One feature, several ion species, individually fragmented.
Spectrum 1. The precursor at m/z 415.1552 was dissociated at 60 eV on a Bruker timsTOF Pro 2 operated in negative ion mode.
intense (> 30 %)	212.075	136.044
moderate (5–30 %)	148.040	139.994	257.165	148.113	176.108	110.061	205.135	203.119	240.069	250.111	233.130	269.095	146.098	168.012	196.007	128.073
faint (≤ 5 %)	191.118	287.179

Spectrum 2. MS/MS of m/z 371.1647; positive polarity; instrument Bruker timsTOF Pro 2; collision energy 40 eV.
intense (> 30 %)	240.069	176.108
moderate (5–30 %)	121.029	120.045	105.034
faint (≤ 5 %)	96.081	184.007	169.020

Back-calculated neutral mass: 370.1570 from 415.1552 as [M+HCOO]-, 370.1574 from 371.1647 as [M+H]+.
{"formula": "C17H26N2O5S", "fragments": "from the [M+HCOO]- precursor, 212.075 C10H14NO2S-; 176.108 C11H14NO-; 148.113 C10H14N-; 139.994 C6H4O2S-; 136.044 C4H10NO2S-", "smiles": "c1cc(S(=O)(=O)NCC(C)C)ccc1C(=O)N1CCC(CO)C(O)C1"}
